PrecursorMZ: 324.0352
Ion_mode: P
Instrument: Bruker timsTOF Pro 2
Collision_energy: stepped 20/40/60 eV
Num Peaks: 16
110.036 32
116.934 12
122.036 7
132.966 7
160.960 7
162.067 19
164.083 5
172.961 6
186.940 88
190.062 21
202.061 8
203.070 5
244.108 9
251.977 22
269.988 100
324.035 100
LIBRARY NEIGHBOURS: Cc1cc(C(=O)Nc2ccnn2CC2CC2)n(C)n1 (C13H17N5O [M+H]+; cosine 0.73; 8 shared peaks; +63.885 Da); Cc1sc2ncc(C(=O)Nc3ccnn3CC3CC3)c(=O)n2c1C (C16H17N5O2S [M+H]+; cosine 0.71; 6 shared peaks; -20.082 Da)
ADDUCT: [M+H]+
NEUTRAL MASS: 323.0269
FORMULA: C13H14BrN3O2
FRAGMENTS: 269.988 C9H9BrN3O2+; 251.977 C9H7BrN3O+; 190.062 C9H8N3O2+; 186.940 C6H4BrO2+; 110.036 C4H4N3O+
SMILES: Cc1oc(Br)cc1C(=O)Nc1ccnn1C1CCC1
NAME: 5-bromo-N-(1-cyclobutyl-1H-pyrazol-5-yl)-2-methylfuran-3-carboxamide
